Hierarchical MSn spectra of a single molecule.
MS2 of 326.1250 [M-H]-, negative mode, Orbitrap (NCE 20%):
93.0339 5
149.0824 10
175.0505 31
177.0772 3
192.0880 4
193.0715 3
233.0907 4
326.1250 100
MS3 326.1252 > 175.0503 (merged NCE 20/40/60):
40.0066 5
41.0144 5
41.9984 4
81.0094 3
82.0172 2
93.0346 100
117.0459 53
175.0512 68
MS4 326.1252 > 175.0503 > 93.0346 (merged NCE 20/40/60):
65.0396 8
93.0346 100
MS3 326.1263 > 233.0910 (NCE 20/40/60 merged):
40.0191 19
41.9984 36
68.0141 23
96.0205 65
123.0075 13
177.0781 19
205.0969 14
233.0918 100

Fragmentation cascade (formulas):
C16H16N5O3- -(C6H5O)-> C10H11N5O2-
{"formula": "C16H17N5O3", "smiles": "CC(C)n1nccc1-c1nnc(NC(=O)COc2ccccc2)o1"}
